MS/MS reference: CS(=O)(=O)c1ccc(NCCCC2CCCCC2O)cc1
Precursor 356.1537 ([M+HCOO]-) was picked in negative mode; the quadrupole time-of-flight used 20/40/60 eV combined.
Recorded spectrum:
strong (>30%): 310.1480 [C16H24NO3S-] 170.0282 [C7H8NO2S-]
medium (5-30%): 155.0049 [C6H5NO2S-]
weak (<5%): 107.0374
